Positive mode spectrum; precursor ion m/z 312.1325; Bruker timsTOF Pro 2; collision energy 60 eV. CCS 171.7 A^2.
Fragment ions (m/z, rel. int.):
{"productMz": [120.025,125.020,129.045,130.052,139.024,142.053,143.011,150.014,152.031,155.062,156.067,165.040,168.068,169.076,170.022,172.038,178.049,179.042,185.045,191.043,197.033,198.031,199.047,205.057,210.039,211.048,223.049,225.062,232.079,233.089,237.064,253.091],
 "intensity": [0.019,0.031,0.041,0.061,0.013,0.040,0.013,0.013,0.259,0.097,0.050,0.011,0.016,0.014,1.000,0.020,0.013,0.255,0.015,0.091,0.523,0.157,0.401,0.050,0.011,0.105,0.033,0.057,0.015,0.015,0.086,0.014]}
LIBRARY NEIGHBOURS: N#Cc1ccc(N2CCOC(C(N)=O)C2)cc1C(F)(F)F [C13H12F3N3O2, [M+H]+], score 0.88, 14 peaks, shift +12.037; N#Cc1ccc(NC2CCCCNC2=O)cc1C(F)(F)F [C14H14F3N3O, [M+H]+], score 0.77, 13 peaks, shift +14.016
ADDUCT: [M+H]+
NEUTRAL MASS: 311.1245
FORMULA: C15H16F3N3O
SMILES: CC(=O)NC1CCN(c2ccc(C#N)c(C(F)(F)F)c2)CC1
